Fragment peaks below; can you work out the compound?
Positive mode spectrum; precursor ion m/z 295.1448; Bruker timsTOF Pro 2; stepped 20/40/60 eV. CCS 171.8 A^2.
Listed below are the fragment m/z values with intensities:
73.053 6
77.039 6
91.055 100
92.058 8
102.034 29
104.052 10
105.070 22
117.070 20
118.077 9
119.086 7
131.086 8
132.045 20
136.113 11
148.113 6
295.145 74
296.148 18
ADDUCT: [M+H]+
FORMULA: C18H18N2O2
SMILES: N#Cc1cccc(OCC(=O)NCCCc2ccccc2)c1
